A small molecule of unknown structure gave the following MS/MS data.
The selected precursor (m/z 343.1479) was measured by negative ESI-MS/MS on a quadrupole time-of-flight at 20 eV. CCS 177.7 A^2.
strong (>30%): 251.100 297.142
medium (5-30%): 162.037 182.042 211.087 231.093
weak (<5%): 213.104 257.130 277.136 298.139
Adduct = [M+HCOO]-
Formula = C15H20F2N2O2
Smiles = CCOC1(C)CC1NC(=O)NC(c1ccccc1)C(F)F
